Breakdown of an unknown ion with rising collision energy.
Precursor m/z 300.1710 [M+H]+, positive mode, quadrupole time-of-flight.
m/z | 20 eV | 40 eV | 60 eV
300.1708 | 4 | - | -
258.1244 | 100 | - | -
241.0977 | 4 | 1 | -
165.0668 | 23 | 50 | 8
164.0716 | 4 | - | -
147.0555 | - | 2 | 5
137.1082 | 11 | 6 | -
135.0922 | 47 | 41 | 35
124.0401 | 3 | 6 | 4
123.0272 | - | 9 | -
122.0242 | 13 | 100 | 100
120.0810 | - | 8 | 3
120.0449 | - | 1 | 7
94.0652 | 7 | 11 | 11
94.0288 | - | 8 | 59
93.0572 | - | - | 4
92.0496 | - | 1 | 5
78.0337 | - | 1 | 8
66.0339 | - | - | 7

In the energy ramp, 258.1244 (C14H16N3O2+) starts as the base peak and 122.0242 (C6H4NO2+) ends as it.
{"fragments": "258.1244 C14H16N3O2+, 165.0668 C8H9N2O2+, 137.1082 C8H13N2+, 135.0922 C8H11N2+, 122.0242 C6H4NO2+, 94.0652 C6H8N+, 94.0288 C5H4NO+", "formula": "C17H21N3O2", "smiles": "CC(C)Oc1ccc(C(=O)N2CCn3cccc3C2C)cn1"}
